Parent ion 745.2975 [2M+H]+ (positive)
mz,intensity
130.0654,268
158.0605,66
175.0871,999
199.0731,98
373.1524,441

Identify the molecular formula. C21H19F3N2O. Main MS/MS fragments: 373.1524 C21H20F3N2O+, 199.0731 C11H10F3+, 175.0871 C10H11N2O+, 158.0605 C10H8NO+, 130.0654 C9H8N+. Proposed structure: O=C(Cc1c[nH]c2ccccc12)NC1(c2cccc(C(F)(F)F)c2)CCC1. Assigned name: 2-(1H-indol-3-yl)-N-{1-[3-(trifluoromethyl)phenyl]cyclobutyl}acetamide. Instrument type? Bruker timsTOF Pro 2. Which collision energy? 40 eV. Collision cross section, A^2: 261.2.
